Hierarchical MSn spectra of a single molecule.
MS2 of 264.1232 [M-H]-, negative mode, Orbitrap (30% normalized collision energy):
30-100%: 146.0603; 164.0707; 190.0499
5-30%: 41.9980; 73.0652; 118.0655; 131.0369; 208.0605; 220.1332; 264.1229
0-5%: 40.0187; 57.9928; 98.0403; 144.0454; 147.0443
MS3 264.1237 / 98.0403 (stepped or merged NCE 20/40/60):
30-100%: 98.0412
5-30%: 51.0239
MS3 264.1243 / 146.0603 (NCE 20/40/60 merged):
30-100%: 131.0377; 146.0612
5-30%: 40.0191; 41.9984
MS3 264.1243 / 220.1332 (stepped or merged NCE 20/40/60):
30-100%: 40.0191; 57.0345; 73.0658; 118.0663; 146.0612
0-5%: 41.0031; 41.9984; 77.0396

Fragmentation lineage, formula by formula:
C14H18NO4-, minus C5H10O3 gives C9H8NO-
C14H18NO4-, minus CO2 gives C13H18NO2-
FORMULA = C14H19NO4
NAME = (S)-3-(1-TERT-BUTOXYCARBONYLAMINO-ETHYL)-BENZOIC ACID
SMILES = CC(NC(=O)OC(C)(C)C)c1cccc(C(=O)O)c1
